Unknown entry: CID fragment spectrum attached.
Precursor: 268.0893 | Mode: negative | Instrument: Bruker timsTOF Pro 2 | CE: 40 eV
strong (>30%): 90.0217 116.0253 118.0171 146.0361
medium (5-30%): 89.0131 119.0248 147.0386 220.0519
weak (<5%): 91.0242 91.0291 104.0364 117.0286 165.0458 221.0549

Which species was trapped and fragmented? [M-H]-. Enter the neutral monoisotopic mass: 269.0964. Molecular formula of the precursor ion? C15H11FN3O-. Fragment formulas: 146.0361 C7H4N3O-, 116.0253 C6H2N3-, 90.0217 C5H2N2-. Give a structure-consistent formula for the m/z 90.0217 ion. C5H2N2-. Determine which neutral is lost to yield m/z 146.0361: C8H7F. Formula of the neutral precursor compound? C15H12FN3O. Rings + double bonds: 11. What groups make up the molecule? amide, nitrile, benzene ring, aryl fluoride. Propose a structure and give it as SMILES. c1c(C(=O)N2CCC2c2ccccc2F)c[nH]c1C#N.
